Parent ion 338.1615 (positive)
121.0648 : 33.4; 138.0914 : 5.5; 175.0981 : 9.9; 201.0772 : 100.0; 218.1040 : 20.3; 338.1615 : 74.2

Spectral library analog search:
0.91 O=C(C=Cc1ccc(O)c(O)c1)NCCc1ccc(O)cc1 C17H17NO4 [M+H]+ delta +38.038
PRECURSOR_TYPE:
[M+H]+
Neutral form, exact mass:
337.1539
Candidate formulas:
C9H21FN9O2P (+0.7 ppm), C15H28FNO2S2 (-1.0 ppm), C18H19N5O2 (+1.0 ppm), C12H25Cl2N7 (-1.9 ppm), C13H20ClN9 (+3.6 ppm); 19 CHNOPSFCl formulas within 5 ppm
Formula:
C18H19N5O2
Product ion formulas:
218.1040 C10H12N5O+; 201.0772 C10H9N4O+; 121.0648 C8H9O+
RDB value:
12
Give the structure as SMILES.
c1cc(O)ccc1CCNC(=O)Nc1ccn(Cc2ccccn2)n1
Instrument:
Orbitrap ID-X
Energy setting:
20% (normalized)
